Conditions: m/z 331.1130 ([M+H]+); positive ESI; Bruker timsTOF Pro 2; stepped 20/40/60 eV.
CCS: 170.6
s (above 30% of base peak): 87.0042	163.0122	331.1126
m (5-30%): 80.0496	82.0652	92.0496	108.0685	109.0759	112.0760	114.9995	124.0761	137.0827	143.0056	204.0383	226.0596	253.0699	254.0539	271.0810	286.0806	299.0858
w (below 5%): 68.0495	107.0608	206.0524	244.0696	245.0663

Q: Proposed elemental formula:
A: C12H13F3N6O2
Q: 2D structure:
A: N1(C(=O)c2cc(C(F)(F)F)n[nH]2)CC(OC)C(c2c[nH]nn2)C1
